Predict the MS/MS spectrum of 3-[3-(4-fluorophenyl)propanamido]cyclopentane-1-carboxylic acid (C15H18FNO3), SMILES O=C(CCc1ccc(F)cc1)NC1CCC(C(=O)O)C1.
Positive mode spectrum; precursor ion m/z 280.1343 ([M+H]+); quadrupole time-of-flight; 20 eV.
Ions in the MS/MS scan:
HIGH: [112.076]
MID: [123.061,130.087,280.135]
LOW: [109.045]
